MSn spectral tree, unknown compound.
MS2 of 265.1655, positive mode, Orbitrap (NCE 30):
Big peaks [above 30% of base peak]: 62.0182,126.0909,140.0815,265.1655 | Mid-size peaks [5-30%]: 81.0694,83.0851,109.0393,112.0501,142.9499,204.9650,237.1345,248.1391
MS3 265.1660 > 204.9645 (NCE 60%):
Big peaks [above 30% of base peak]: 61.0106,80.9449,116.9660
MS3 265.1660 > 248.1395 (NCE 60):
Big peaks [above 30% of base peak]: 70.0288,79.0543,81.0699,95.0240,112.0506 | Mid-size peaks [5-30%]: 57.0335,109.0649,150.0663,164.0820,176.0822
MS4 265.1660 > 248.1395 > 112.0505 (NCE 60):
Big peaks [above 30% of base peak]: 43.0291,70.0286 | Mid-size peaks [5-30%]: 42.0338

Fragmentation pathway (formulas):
C13H21N4O2+ -(H3N)-> C13H18N3O2+ -(C9H12O)-> C4H6N3O+
Precursor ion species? [M+H]+
From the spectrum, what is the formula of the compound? C13H20N4O2
Tentative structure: CCOc1ccnc(NC2CCC(C(N)=O)CC2)n1
